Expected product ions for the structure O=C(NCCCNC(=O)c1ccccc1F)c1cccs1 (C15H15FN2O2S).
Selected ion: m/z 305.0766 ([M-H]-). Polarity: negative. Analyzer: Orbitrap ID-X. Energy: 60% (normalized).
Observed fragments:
41.9980 (100) 75.0234 (9) 81.0451 (9) 82.9955 (85) 92.0499 (5) 95.0296 (21) 156.0120 (10)
